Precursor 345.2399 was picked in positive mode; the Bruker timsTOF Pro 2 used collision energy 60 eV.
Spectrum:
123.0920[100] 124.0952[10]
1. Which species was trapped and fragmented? [M+H]+
2. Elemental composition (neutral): C18H28N6O
3. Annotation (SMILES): CCN1C(=O)CC(CNCc2c(C)nn(C)c2C)C1c1nccn1C
